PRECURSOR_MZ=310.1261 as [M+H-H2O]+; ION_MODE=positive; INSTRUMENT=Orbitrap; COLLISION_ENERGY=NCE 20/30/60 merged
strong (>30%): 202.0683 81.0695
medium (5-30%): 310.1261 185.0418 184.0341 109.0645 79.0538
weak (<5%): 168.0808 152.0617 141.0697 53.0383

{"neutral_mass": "327.1293", "precursor_ion": "C19H20NOS+", "fragments": "202.0683 C12H12NS+, 185.0418 C12H9S+, 184.0341 C12H8S+, 109.0645 C7H9O+, 81.0695 C6H9+, 79.0538 C6H7+", "formula": "C19H21NO2S", "rdbe": "10", "groups": "amide, alcohol, benzene ring, thiophene", "smiles": "C1(C(=O)NCC(O)c2ccc(-c3cccs3)cc2)CC=CCC1"}
